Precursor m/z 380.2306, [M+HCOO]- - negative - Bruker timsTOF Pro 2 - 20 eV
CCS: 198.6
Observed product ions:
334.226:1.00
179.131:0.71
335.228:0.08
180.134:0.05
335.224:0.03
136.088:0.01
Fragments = 334.226 C17H28N5O2-; 179.131 C9H15N4-
Neutral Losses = CH2O2 (formic acid from the adduct) to 334.226
Formula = C17H29N5O2
Smiles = CC1CC(CNC(=O)N2CCn3c(C(C)C)nnc3C2C)CCO1
